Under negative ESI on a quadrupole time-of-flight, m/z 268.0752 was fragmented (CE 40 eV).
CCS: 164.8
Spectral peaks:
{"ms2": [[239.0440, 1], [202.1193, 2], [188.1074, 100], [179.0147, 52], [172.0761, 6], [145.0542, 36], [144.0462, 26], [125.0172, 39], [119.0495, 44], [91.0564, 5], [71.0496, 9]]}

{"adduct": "[M-H]-", "formula": "C13H16ClNO3", "fragments": "188.1074 C12H14NO-; 145.0542 C9H7NO-; 144.0462 C9H6NO-; 125.0172 C7H6Cl-; 119.0495 C8H7O-", "rdbe": "6", "smiles": "Cc1c(Cl)cccc1C(=O)NC(C(=O)O)C(C)C"}
